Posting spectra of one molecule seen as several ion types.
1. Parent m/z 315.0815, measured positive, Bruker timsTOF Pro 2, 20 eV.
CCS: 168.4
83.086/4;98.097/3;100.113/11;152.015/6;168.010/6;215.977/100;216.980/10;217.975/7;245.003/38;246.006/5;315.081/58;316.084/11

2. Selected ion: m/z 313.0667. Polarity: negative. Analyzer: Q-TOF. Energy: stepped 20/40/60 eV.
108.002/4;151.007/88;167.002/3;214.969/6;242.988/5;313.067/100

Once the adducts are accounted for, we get 314.0742 from 315.0815 as [M+H]+; 314.0740 from 313.0667 as [M-H]-.
formula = C13H15FN2O4S
fragments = from the [M-H]- precursor, 242.988 C8H4FN2O4S-, 214.969 C7H2FNO4S-
smiles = CCC1(C)CN(S(=O)(=O)c2cc3oc(=O)[nH]c3cc2F)C1
